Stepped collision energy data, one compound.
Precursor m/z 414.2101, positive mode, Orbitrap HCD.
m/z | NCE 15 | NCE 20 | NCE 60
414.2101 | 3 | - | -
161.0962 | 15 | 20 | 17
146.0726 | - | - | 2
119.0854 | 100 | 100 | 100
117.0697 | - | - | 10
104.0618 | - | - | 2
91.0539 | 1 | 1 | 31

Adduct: [M+H]+. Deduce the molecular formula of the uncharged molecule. C24H31NO3S. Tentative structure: CCc1ccc(CN(C(=O)c2ccc(C(C)(C)C)cc2)C2CCS(=O)(=O)C2)cc1.
